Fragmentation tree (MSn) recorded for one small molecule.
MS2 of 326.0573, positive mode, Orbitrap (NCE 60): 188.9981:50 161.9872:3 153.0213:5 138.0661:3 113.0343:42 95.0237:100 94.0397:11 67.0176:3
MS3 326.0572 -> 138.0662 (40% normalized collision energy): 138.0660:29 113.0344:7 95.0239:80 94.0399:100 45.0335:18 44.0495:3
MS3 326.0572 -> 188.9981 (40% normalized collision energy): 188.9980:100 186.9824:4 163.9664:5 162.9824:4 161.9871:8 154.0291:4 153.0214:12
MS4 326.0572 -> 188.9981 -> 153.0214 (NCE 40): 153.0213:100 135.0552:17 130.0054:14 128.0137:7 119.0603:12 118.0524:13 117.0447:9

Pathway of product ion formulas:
C13H14Cl2N5O+ -(C7H6Cl2N2)-> C6H8N3O+
C13H14Cl2N5O+ -(C6H7N3O)-> C7H7Cl2N2+ -(ClH)-> C7H6ClN2+
1. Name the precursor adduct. [M+H]+
2. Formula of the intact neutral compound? C13H13Cl2N5O
3. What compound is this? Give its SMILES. O=C(c1ccn[nH]1)N1CCN(c2ncc(Cl)cc2Cl)CC1
